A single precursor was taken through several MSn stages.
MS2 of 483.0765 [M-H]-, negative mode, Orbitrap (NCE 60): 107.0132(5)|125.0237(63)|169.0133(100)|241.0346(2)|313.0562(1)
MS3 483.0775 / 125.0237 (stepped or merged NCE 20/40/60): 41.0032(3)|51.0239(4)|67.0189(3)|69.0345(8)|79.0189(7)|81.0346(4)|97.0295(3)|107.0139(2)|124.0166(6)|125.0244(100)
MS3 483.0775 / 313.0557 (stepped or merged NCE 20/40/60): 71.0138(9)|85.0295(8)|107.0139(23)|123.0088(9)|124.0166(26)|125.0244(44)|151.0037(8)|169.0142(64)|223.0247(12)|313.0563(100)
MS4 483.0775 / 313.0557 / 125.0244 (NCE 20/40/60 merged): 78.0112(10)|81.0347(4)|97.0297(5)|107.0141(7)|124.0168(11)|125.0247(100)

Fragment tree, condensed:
C20H19O14-, minus C14H14O11 gives C6H5O3-
C20H19O14-, minus C7H6O5 gives C13H13O9-, minus C7H8O6 gives C6H5O3-
Q: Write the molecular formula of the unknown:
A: C20H20O14
Q: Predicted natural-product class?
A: Shikimates and Phenylpropanoids > Phenolic acids (C6-C1) > Gallotannins
Q: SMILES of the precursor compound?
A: O=C(OCC1OC(O)C(O)(COC(=O)c2cc(O)c(O)c(O)c2)C1O)c1cc(O)c(O)c(O)c1
Q: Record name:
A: Hamamelitannin
Q: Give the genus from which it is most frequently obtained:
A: Hamamelis
